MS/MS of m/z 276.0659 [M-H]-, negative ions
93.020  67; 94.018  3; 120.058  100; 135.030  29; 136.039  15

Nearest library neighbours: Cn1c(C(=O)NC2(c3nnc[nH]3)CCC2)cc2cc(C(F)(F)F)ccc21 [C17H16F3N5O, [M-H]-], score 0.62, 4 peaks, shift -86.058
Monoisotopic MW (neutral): 277.0730
Formula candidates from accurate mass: C5H11F4N7S (-0.4 ppm), C12H12ClN5O (+0.5 ppm), C7H17FNO7P (+1.8 ppm), C6H14ClF2N5O3 (-7.7 ppm); 36 CHNOPSFCl formulas within 10 ppm
Chemical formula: C12H12ClN5O
Best-matching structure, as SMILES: O=C(NC1(c2nnc[nH]2)CCC1)c1ccc(Cl)cn1
Instrument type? Bruker timsTOF Pro 2
Energy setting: 40 eV
Collision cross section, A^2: 172.8
